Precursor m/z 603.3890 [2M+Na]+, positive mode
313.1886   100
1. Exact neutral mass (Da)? 290.1994
2. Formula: C17H26N2O2
3. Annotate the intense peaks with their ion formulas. 313.1886 C17H26N2NaO2+
4. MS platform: Bruker timsTOF Pro 2
5. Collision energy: 20 eV
6. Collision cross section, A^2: 255.2
